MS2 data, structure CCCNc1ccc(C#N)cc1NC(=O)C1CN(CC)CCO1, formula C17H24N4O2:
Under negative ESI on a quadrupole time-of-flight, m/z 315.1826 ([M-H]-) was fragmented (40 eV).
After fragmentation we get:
major, > 30 % | 131.0497 142.0416 [C8H4N3-] 158.0366 [C8H4N3O-] 174.1043 [C10H12N3-]
moderate, 5–30 % | 155.0487 156.0555 [C9H6N3-] 170.0724 [C10H8N3-] 172.0876 [C10H10N3-] 184.0886 [C11H10N3-] 200.0824 [C11H10N3O-] 255.1257 [C14H15N4O-]
minor, ≤ 5 % | 208.0880 [C13H10N3-] 225.0815
